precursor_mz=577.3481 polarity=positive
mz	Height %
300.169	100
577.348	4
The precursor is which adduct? [2M+Na]+. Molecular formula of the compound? C15H23N3O2. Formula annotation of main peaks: 300.169 C15H23N3NaO2+. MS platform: Bruker timsTOF Pro 2. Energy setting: 20 eV. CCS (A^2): 239.2.
